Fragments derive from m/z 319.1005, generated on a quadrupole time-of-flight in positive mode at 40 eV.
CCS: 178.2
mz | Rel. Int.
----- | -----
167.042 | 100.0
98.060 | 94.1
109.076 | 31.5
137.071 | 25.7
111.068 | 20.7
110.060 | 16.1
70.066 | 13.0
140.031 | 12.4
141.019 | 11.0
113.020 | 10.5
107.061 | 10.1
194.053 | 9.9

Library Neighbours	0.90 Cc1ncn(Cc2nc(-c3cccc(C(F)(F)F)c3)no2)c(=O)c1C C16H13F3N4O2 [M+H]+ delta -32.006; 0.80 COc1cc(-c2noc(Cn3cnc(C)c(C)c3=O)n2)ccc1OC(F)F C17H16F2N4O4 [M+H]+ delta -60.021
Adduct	[M+H]+
Neutral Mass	318.0928
Formula	C15H12F2N4O2
Smiles	Cc1ncn(Cc2nc(-c3ccc(F)c(F)c3)no2)c(=O)c1C
